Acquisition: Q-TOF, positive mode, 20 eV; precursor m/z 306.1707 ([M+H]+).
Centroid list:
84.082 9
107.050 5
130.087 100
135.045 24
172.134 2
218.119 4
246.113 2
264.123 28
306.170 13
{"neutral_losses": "C3H6 (propene) to 264.123", "formula": "C17H23NO4", "smiles": "CC(C)Oc1ccccc1CC(=O)N1CCCCC1C(=O)O"}
